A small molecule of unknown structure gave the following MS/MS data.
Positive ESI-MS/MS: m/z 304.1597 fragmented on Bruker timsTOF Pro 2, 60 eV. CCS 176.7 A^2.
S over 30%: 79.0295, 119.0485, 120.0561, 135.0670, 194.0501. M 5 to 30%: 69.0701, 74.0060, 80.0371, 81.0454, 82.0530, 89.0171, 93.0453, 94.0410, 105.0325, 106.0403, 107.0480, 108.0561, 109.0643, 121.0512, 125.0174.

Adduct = [M+H]+
Neutral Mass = 303.1518
Precursor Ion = C15H22N5S+
Fragments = 194.0501 C7H8N5S+; 81.0454 C4H5N2+; 80.0371 C4H4N2+; 79.0295 C4H3N2+; 69.0701 C5H9+
Formula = C15H21N5S
Rdbe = 8
Groups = thioether
Name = 2-{5-[(cycloheptylmethyl)sulfanyl]-4-methyl-4H-1,2,4-triazol-3-yl}pyrazine
Smiles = Cn1c(SCC2CCCCCC2)nnc1-c1cnccn1
